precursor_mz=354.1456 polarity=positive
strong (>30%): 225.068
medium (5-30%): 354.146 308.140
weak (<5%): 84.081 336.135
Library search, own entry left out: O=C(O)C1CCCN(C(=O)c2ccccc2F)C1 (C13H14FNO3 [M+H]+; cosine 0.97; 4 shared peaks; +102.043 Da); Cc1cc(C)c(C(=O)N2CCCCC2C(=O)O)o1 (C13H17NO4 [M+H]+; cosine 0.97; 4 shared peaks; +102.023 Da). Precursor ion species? [M+H]+. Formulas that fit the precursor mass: C19H19N3O4 (+2.2 ppm), C14H25FNO6P (-5.7 ppm), C16H20F5NO2 (-8.8 ppm); 64 CHNOPSFCl formulas within 10 ppm. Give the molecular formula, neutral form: C19H19N3O4. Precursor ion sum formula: C19H20N3O4+. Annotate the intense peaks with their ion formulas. 308.140 C18H18N3O2+; 225.068 C13H9N2O2+; 84.081 C5H10N+. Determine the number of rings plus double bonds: 12. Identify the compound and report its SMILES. O=C(Nc1cccc(C(=O)N2CCCCC2C(=O)O)c1)c1cccnc1. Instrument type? Bruker timsTOF Pro 2. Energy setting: 20 eV. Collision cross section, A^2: 180.7.
